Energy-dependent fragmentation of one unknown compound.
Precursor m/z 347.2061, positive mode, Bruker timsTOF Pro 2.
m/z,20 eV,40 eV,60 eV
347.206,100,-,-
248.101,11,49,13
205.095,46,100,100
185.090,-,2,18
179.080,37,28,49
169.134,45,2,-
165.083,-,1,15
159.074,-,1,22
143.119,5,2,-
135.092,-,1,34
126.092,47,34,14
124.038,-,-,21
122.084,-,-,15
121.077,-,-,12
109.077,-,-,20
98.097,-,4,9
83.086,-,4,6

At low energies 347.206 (C16H26F3N4O+) dominates the spectrum; 205.095 (C9H12F3N2+) does so at high energies.
Which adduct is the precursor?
[M+H]+
Identify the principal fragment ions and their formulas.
248.101 C10H13F3N3O+, 205.095 C9H12F3N2+, 179.080 C7H10F3N2+, 169.134 C9H17N2O+, 165.083 C9H10FN2+, 126.092 C7H12NO+, 122.084 C7H10N2+
Neutral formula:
C16H25F3N4O
Tentative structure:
FC(F)(F)Cn1nc(C)c(C(C)NC(=O)N2CCCCCC2)c1C
